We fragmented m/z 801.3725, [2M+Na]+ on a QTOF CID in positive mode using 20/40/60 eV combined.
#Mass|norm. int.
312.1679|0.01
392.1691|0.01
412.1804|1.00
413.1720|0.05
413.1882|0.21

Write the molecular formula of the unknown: C18H26F3N3O3
Precursor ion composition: C36H52F6N6NaO6+
